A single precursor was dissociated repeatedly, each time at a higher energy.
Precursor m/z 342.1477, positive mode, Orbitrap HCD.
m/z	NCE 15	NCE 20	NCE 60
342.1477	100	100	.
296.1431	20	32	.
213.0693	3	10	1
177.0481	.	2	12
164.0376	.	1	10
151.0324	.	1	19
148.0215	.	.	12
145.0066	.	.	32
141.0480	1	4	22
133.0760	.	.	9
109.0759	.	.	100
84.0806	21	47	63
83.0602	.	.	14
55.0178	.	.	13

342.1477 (C15H24N3O4S+) rules the low-energy spectrum, and 109.0759 (C6H9N2+) rules the high-energy one.
adduct	[M+H]+
fragments	296.1431 C14H22N3O2S+, 213.0693 C9H13N2O2S+, 177.0481 C9H9N2S+, 151.0324 C7H7N2S+, 145.0066 C4H5N2O2S+, 141.0480 C6H9N2S+, 109.0759 C6H9N2+, 84.0806 C5H10N+
formula	C15H23N3O4S
smiles	C1CCC(c2nn(C)cc2S(=O)(=O)N2CCCCC2C(=O)O)C1
